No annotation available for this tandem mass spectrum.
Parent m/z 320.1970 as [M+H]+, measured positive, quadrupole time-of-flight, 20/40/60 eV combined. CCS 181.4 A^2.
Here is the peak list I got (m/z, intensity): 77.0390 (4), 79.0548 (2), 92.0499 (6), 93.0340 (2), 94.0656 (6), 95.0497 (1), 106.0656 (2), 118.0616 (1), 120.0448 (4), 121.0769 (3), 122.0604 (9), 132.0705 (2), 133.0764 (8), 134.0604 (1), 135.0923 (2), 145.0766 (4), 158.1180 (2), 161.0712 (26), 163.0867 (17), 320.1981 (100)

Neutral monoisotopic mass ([M+H]+): 320.1970 - 1.0073 = 319.1897 Da
15 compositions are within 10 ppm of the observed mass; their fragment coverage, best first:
C17H25N3O3 +0.4 ppm, 95%
C13H21N9O +8.8 ppm, 92%
C11H26N7O2P +3.6 ppm, 42%
Formula C17H25N3O3 matches the most product ion signal (+0.4 ppm, 7 rings plus double bonds).
Breaking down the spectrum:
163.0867 C9H11N2O+, loss of C8H15NO2
161.0712 C9H9N2O+, loss of C8H17NO2
133.0764 C8H9N2+, loss of C9H17NO3
122.0604 C7H8NO+, loss of C10H18N2O2
120.0448 C7H6NO+, loss of C10H20N2O2
94.0656 C6H8N+, loss of C11H18N2O3
92.0499 C6H6N+, loss of C11H20N2O3
Annotation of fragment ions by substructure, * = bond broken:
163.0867 *C(=O)c1cnc(C)nc1C1CC1
161.0712 *C(=O)c1cnc(C)nc1C1CC1
133.0764 *c1cnc(C)nc1C1CC1
The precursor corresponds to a C17H25N3O3 species with structure COCC1CN(C(=O)c2cnc(C)nc2C2CC2)CC(C)(C)O1.
